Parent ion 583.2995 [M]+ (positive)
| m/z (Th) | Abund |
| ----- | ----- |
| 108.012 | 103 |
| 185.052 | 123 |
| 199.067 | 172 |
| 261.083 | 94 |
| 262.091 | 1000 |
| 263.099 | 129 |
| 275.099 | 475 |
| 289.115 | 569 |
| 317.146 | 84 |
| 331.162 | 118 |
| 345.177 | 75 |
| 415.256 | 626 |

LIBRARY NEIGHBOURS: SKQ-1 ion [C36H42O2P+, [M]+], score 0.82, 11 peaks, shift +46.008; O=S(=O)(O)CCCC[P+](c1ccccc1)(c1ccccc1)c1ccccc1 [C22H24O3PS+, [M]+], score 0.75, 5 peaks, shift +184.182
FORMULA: C37H44O4P+
SMILES: c1ccc([P+](CCCCCCCCCCCOC(=O)c2ccc(O)c(OC)c2)(c2ccccc2)c2ccccc2)cc1
INSTRUMENT: Orbitrap ID-X
COLLISION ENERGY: NCE 60%
